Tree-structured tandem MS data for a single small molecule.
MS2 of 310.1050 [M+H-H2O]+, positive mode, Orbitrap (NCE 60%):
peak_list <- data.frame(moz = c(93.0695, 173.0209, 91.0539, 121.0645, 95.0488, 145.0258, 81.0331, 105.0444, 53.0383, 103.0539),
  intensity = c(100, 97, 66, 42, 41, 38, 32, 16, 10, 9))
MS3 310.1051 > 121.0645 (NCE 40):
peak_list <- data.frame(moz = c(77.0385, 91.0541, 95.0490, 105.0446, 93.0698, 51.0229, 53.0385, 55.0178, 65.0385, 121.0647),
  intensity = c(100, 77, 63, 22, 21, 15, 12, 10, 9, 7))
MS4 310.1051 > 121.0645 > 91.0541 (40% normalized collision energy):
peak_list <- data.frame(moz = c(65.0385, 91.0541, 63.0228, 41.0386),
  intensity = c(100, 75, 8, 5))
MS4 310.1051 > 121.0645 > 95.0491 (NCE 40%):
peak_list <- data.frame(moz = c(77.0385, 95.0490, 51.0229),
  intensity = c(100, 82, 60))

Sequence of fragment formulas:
C16H15F3NO2+ -(C8H6F3NO)-> C8H9O+ -(CH2O)-> C7H7+
C16H15F3NO2+ -(C8H6F3NO)-> C8H9O+ -(C2H2)-> C6H7O+
Question: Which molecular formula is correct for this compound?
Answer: C16H16F3NO3
Question: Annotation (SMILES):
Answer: CC(O)(CNC(=O)c1ccccc1C(F)(F)F)Cc1ccco1
